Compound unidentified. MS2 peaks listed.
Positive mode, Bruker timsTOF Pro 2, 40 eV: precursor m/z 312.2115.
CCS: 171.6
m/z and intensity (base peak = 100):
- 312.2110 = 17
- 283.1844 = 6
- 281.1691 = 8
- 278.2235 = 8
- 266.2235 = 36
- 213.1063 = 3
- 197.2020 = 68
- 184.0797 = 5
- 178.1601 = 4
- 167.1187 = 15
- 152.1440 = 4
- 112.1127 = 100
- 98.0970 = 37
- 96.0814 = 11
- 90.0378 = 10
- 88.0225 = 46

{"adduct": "[M+H]+", "formula": "C16H29N3OS", "smiles": "CC1CCCCN1CC1CCCN(C(=O)C2CSCN2)C1"}
